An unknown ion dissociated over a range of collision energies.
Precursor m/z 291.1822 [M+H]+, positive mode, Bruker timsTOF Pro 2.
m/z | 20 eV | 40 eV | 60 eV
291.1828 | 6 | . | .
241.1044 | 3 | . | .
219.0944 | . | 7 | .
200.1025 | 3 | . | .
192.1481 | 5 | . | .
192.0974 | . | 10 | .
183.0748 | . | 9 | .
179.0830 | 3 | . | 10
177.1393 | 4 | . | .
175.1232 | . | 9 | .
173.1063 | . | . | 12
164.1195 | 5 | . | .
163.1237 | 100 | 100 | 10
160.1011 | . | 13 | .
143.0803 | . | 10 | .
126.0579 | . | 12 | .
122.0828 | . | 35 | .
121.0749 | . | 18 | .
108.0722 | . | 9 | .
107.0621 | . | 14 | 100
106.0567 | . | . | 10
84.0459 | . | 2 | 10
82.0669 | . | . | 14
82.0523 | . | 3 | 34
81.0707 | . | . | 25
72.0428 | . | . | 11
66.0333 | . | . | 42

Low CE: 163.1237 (C10H15N2+) most intense. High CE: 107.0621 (C6H7N2+) most intense.
1. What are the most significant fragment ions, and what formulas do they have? 163.1237 C10H15N2+; 160.1011 C10H12N2+; 143.0803 C6H11N2O2+; 122.0828 C7H10N2+; 121.0749 C7H9N2+; 107.0621 C6H7N2+; 84.0459 C4H6NO+; 82.0669 C5H8N+
2. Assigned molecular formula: C15H22N4O2
3. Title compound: 3-[2-(1-cyclopropyl-1H-imidazol-2-yl)-3,3-dimethylazetidine-1-carbonyl]azetidin-3-ol
4. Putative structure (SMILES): CC1(C)CN(C(=O)C2(O)CNC2)C1c1nccn1C1CC1
